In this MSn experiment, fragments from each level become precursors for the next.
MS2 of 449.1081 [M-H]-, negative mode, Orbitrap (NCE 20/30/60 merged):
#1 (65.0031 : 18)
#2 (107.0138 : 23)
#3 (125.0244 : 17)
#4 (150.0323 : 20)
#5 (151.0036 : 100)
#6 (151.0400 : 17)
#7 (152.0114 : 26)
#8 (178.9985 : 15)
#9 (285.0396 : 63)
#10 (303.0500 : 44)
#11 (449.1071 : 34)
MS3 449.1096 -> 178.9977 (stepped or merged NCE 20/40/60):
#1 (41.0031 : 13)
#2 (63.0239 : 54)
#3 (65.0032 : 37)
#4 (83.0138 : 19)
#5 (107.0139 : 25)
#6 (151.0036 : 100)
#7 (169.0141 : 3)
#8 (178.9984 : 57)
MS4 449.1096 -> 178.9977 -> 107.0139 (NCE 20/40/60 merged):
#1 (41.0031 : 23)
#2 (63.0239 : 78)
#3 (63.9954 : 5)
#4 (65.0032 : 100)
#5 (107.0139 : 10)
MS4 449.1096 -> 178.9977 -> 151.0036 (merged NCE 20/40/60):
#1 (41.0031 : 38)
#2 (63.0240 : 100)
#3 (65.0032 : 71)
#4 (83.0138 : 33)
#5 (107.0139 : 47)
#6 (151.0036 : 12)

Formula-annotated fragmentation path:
C21H21O11- -(C13H18O6)-> C8H3O5- -(C2O3)-> C6H3O2-
C21H21O11- -(C13H18O6)-> C8H3O5- -(CO)-> C7H3O4-
FORMULA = C21H22O11
CLASS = Phenylpropanoids and polyketides > Flavonoids > Flavonoid glycosides
SMILES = O1C(C)C(O)C(O)C(O)C1OC1C(=O)c2c(O)cc(O)cc2OC1c1ccc(O)c(O)c1
NAME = Astilbin
REPORTED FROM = Smilax glabra, Vitis vinifera, Hypericum perforatum, Engelhardia roxburghiana, among others
